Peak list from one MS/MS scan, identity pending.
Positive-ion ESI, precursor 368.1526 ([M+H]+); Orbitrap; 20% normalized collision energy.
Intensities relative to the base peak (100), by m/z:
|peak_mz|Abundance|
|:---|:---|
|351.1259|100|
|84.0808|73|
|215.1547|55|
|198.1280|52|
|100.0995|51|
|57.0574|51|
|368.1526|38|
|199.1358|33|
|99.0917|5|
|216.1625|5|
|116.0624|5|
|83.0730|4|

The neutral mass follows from [M+H]+ as 368.1526 - 1.0073 = 367.1453 Da.
Mass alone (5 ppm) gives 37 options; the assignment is C21H22ClN3O, error +0.5 ppm, RDBE 12.
Interpreting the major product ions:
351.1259 C21H20ClN2O+, loss of ammonia (H3N)
215.1547 C14H19N2+, loss of C7H4ClNO
199.1358 C14H17N+, loss of C7H6ClN2O
198.1280 C14H16N+, loss of C7H7ClN2O
100.0995 C5H12N2+, loss of C16H11ClNO
84.0808 C5H10N+, loss of C16H13ClN2O; tetrahydropyridinium (piperidine type)
57.0574 C3H7N+, loss of C18H16ClN2O
These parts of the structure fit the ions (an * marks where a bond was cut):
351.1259 *C1CCCN(C2Cc3ccccc3C2Oc2ccc(C#N)cc2Cl)C1
215.1547 *C1c2ccccc2CC1N1CCCC(N)C1
199.1358 *C1CCCN(C2Cc3ccccc3C2*)C1
198.1280 *C1CCCN(C2Cc3ccccc3C2*)C1
Everything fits c1cc(OC2c3ccccc3CC2N2CCCC(N)C2)c(Cl)cc1C#N, a C21H22ClN3O molecule.
